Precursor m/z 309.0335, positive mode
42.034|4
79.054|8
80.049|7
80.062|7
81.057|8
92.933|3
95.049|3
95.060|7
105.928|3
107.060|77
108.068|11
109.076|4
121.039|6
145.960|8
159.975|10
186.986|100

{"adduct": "[M+H]+", "formula": "C12H13BrN4O", "fragments": "186.986 C6H8BrN2+; 108.068 C6H8N2+; 107.060 C6H7N2+; 95.060 C5H7N2+; 80.049 C5H6N+", "smiles": "Cc1nn(CC(=O)Nc2cccnc2)c(C)c1Br", "name": "2-(4-bromo-3,5-dimethyl-1H-pyrazol-1-yl)-N-(3-pyridinyl)acetamide", "instrument": "Orbitrap ID-X", "collision_energy": "NCE 60%"}
